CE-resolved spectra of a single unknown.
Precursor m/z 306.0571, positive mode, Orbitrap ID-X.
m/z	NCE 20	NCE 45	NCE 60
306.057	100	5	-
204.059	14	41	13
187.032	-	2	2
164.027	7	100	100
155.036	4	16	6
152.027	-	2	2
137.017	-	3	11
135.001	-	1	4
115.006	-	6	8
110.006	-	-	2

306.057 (C13H13ClN5S+) is most intense at low collision energy but is overtaken by 164.027 (C7H6N3S+) at high collision energy.
Q: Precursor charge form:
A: [M+H]+
Q: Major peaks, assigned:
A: 204.059 C10H10N3S+; 164.027 C7H6N3S+; 155.036 C7H8ClN2+; 137.017 C6H5N2S+
Q: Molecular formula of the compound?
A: C13H12ClN5S
Q: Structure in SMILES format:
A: Clc1cnn(CC2CN(c3ncnc4ccsc34)C2)c1
